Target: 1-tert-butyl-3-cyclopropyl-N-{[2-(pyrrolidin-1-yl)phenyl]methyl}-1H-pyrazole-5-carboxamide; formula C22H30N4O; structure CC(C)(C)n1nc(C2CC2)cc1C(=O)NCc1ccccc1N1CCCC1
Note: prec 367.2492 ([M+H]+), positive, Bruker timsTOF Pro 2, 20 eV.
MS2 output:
+++ (over 30%): [160.113 [C11H14N+] 367.249 [C22H31N4O+]]
++ (5 to 30%): [148.113 [C10H14N+] 164.083 [C8H10N3O+] 220.145 [C12H18N3O+]]
+ (up to 5%): [191.118 [C11H15N2O+]]
CCS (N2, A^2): 198.4
